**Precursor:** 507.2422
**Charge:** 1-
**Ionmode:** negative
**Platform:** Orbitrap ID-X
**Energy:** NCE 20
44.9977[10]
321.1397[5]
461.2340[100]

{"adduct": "[M+HCOO]-", "candidate_formulas": "C24H32F2N4O3 (-0.5 ppm), C27H31FN4O2 (+1.9 ppm), C17H38N2O12 (+3.3 ppm); 72 CHNOPSFCl formulas within 5 ppm", "formula": "C27H31FN4O2", "fragments": "461.2340 C27H30FN4O2-", "smiles": "O=C(NCCN1CCCC1)c1cc(-c2ccc(CN3CCOCC3)cc2)nc2ccc(F)cc12"}
